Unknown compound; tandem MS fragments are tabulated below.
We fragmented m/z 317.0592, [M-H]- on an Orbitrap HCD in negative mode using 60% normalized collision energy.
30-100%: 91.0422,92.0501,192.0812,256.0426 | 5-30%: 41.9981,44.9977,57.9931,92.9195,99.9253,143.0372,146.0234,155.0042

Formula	C15H14N2O4S
Name	Belinostat
Smiles	O=S(=O)(Nc1ccccc1)c1cccc(C=CC(=O)NO)c1
